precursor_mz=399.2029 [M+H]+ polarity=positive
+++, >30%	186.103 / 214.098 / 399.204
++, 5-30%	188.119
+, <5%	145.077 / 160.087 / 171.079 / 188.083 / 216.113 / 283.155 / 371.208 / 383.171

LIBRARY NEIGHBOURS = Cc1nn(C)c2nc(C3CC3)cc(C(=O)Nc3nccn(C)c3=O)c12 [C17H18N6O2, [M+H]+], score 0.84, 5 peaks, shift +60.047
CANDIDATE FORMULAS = C21H26N4O4 (+0.5 ppm), C12H31N8O3PS (-5.3 ppm), C17H28FN6O2P (-9.8 ppm); 87 CHNOPSFCl formulas within 10 ppm
FORMULA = C21H26N4O4
FRAGMENTS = 214.098 C12H12N3O+, 188.119 C11H14N3+, 188.083 C10H10N3O+, 186.103 C11H12N3+, 160.087 C9H10N3+
GROUPS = carboxylic acid; amide; pyridine; pyrrolidine; pyrazole
SMILES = Cc1nn(C)c2nc(C3CC3)cc(C(=O)N3CC(C(=O)O)C(C4CCOC4)C3)c12
INSTRUMENT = Bruker timsTOF Pro 2
COLLISION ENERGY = 40 eV
CCS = 199.3
